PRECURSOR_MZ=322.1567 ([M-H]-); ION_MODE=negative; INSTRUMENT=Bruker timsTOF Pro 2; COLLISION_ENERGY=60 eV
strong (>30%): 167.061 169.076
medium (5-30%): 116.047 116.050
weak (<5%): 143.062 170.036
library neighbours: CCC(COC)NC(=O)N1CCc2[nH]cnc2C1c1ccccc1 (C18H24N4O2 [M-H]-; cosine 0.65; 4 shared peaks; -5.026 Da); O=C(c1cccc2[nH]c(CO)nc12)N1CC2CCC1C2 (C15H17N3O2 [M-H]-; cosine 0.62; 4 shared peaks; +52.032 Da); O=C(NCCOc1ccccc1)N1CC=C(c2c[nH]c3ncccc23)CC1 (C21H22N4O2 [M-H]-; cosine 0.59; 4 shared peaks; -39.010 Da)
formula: C19H21N3O2
groups: amide, benzene ring, pyridine, piperidine
name: 1-acetyl-N-(3-phenylpyridin-2-yl)piperidine-3-carboxamide
smiles: c1ccnc(NC(=O)C2CCCN(C(C)=O)C2)c1-c1ccccc1
